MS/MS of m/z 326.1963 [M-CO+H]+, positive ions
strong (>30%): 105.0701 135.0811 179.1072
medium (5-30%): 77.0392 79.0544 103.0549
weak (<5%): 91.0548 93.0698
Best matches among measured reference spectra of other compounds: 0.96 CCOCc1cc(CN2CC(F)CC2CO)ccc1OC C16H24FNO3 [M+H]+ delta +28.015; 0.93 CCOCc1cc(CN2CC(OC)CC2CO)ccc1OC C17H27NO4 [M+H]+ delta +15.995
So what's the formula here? C19H23N5O2
For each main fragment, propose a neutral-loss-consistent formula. 179.1072 C9H13N3O+; 79.0544 C6H7+; 77.0392 C6H5+
What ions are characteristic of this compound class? 77.0392 = phenyl
Enter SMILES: Cn1cnnc1CC1(O)CCCN(Cc2cc3ccccc3[nH]c2=O)C1
Name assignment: 3-({3-hydroxy-3-[(4-methyl-4H-1,2,4-triazol-3-yl)methyl]piperidin-1-yl}methyl)-1,2-dihydroquinolin-2-one
MS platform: Bruker timsTOF Pro 2
Energy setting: stepped 20/40/60 eV
CCS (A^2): 174.1
